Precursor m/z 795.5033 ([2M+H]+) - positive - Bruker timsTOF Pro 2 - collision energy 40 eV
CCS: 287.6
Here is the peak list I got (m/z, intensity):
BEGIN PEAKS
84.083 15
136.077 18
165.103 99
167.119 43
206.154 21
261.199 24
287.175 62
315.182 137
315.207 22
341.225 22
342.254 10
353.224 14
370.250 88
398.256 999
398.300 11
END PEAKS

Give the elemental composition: C22H31N5O2
Structure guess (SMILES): Cc1c(C(=O)N2CCC(OCCCc3ccccc3)C2)nnn1C1CCNCC1
